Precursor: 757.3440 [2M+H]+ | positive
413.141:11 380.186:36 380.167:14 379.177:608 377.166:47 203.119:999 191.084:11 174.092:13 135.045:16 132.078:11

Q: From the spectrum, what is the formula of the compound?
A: C21H22N4O3
Q: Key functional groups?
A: amide, methoxy, tertiary amine, benzene ring
Q: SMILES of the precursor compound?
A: COc1ccc(-c2nc(CN3CCc4c(cccc4NC(C)=O)C3)no2)cc1
Q: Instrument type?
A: Bruker timsTOF Pro 2
Q: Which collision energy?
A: 40 eV
Q: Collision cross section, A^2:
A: 268.5
